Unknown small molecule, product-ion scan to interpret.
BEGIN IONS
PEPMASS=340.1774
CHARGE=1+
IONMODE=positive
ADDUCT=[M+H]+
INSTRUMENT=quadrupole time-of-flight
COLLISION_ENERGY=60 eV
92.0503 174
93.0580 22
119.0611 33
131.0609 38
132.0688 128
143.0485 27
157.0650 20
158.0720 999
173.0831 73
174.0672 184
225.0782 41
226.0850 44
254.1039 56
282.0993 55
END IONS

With [M+H]+ as the ion type, we get M = 340.1774 - 1.0073 = 339.1701.
Got 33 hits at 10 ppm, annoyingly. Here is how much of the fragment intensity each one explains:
C15H22FN5O3 -1.6 ppm, 90%
C18H21N5O2 +1.8 ppm, 100%
C16H26N3O3P -3.1 ppm, 86%
C13H22ClN9 +4.3 ppm, 95%
C15H25N5O2S -8.2 ppm, 90%
Of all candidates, C18H21N5O2 explains the product ions best (+1.8 ppm, RDBE 11).
Fragment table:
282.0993 C14H12N5O2+, loss of C4H10
254.1039 C13H12N5O+, loss of C5H10O
174.0672 C9H8N3O+, loss of C9H14N2O
173.0831 C9H9N4+, loss of C9H13NO2
158.0720 C9H8N3+, loss of C9H14N2O2
132.0688 C8H8N2+, loss of C10H14N3O2
92.0503 C6H6N+, loss of C12H16N4O2
Which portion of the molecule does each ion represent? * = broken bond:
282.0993 *C1(c2nc(-c3cnc4ccc(C)cn34)no2)CCNC1=O
132.0688 *c1cnc2ccc(C)cn12
Structure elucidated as Cc1ccc2ncc(-c3noc(C4(CC(C)C)CCNC4=O)n3)n2c1; its formula is C18H21N5O2.
